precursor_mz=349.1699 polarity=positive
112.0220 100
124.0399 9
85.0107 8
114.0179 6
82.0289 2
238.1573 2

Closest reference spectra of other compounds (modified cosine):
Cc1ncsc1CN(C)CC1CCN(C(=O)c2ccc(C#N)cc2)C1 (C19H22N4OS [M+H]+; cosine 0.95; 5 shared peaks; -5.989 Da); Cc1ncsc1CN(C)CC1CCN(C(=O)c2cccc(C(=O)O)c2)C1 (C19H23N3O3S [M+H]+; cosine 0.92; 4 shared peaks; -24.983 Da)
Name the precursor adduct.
[M+H]+
Monoisotopic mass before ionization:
348.1620
Formulas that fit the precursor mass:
C17H24N4O2S (+1.8 ppm), C22H21FN2O (-3.4 ppm), C14H28ClF3N2S (+3.6 ppm); 58 CHNOPSFCl formulas within 10 ppm
So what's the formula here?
C17H24N4O2S
Putative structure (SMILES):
Cc1ncsc1CN(C)CC1CCN(C(=O)c2c(C)noc2C)C1
Instrument:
Bruker timsTOF Pro 2
Collision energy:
40 eV
Collision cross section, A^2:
180.3
